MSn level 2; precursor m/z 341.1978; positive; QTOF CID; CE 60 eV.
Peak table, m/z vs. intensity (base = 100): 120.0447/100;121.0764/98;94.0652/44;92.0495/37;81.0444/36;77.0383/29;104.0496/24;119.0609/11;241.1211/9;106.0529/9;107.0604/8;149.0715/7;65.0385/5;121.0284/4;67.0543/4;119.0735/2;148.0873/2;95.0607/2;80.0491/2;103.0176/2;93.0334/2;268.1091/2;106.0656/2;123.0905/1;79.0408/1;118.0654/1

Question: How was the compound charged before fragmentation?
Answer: [M+H]+
Question: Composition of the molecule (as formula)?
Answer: C19H24N4O2
Question: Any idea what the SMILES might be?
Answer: CCC(C)NC(=O)c1ccc(NC(=O)C2CCn3cncc3C2)cc1
